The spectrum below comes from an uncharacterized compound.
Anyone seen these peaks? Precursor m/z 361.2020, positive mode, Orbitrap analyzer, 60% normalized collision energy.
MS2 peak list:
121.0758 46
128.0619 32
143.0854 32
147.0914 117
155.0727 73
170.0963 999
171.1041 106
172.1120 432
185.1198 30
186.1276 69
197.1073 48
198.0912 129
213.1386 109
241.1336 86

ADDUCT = [M+H]+
FRAGMENTS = 198.0912 C13H12NO+, 172.1120 C12H14N+, 170.0963 C12H12N+
FORMULA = C22H24N4O
RDBE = 13
SMILES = Cc1cc(C)c2nc(C)cc(C(=O)N3CCN(c4ccccn4)CC3)c2c1
NAME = 2,6,8-TRIMETHYL-4-[4-(PYRIDIN-2-YL)PIPERAZINE-1-CARBONYL]QUINOLINE
